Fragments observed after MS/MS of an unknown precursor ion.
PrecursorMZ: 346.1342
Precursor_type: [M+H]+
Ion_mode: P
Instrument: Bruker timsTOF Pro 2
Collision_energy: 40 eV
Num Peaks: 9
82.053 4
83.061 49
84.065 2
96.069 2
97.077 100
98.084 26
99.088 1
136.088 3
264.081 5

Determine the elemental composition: C16H19N5O2S
Which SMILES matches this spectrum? CN1CCN(S(=O)(=O)c2cccc(C#N)c2)CC1c1nccn1C
